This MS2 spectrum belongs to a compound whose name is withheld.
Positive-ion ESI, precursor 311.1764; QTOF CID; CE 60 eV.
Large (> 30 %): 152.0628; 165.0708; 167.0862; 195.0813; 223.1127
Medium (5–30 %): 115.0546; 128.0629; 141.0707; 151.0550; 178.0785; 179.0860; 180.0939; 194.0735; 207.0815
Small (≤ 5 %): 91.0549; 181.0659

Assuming [M+H]+, what neutral mass results? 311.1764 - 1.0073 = 310.1691 Da.
Tolerance 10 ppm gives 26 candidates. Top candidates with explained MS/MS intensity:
C19H22N2O2 +3.2 ppm, 100%
C9H20F2N8O2 +4.5 ppm, 70%
C12H19FN8O +8.2 ppm, 98%
C24H22 -9.8 ppm, 71%
Rather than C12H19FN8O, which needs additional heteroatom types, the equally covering C19H22N2O2 is selected (+3.2 ppm, RDBE 10).
Consistent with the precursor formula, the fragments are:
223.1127 C16H15O+, loss of C3H8N2O
195.0813 C14H11O+, loss of C5H12N2O
167.0862 C13H11+, loss of C6H12N2O2
165.0708 C13H9+, loss of C6H14N2O2
152.0628 C12H8+, loss of C7H15N2O2
With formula C19H22N2O2, the structure that explains the spectrum is c1cc(-c2ccc3c(c2)CCCO3)ccc1CNC(=O)CNC.
